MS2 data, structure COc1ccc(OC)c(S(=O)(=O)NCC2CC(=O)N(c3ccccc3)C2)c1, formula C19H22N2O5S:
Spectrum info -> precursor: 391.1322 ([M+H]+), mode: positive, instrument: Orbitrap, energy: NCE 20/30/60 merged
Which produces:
391.132 100
190.110 16
137.060 45
135.055 15
125.059 30
109.064 50
107.073 20
106.065 15
105.044 15
95.049 34
94.041 16
79.054 24
